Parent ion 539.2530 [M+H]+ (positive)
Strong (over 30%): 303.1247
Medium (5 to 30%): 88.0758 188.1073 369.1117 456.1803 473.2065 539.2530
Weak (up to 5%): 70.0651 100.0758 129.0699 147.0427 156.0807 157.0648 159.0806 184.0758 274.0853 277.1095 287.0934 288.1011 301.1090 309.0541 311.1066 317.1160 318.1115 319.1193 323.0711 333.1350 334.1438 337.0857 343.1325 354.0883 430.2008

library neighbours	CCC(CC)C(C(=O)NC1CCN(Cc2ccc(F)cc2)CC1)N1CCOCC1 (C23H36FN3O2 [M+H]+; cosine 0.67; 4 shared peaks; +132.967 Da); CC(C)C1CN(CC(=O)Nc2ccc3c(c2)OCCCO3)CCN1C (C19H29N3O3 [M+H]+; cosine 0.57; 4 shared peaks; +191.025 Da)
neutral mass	538.2459
candidate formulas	C28H35ClN6O3 (-0.4 ppm), C24H36F2N8S2 (-2.8 ppm), C27H40Cl2N4O3 (-3.8 ppm); 188 CHNOPSFCl formulas within 5 ppm
formula	C28H35ClN6O3
fragments	473.2065 C23H30ClN6O3+, 456.1803 C23H27ClN5O3+, 369.1117 C19H18ClN4O2+, 303.1247 C18H15N4O+, 287.0934 C17H11N4O+, 188.1073 C12H14NO+, 100.0758 C5H10NO+, 88.0758 C4H10NO+
smiles	c1(Nc2ncc(Cl)c(NC3C4C=CC(C4)C3C(N)=O)n2)ccc2c(c1OC)CCC(N1CCOCC1)CC2
instrument	Orbitrap ID-X, MSn scans merged into one pseudo-MS2
collision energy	stepped or merged NCE 20/30/40/60
